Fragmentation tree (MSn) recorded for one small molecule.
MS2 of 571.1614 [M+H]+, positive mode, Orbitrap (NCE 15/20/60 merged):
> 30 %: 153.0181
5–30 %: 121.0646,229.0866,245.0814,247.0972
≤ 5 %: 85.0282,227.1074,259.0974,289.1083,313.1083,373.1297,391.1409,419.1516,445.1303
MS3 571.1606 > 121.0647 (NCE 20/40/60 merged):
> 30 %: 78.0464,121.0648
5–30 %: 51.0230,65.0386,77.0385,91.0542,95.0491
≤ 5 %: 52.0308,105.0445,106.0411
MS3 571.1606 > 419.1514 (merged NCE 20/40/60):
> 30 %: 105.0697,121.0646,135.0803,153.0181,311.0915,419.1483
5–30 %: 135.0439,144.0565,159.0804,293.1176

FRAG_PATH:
C32H27O10+ -(C24H18O9)-> C8H9O+
C32H27O10+ -(C7H4O4)-> C25H23O6+
{"formula": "C32H26O10", "class": "Phenylpropanoids and polyketides > Flavonoids > Biflavonoids and polyflavonoids", "np_class": "Shikimates and Phenylpropanoids; Flavonoids; Flavanones", "smiles": "O=C1c2c(O)cc(O)cc2OC(c2ccc(OC)cc2)C1C1C(=O)c2c(O)cc(O)cc2OC1c1ccc(OC)cc1", "name": "(-)-CHAMAEJASMENIN B", "reported_from": "Stellera chamaejasme, Wikstroemia sikokiana, Wikstroemia indica"}
